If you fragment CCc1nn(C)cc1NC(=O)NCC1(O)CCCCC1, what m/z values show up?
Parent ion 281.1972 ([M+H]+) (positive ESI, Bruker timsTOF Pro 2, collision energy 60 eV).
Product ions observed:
69.0454   325; 81.0452   322; 82.0528   225; 96.0560   224; 124.0509   999; 136.0508   238; 137.0587   302; 152.0823   780
Ion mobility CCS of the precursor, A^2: 173.9
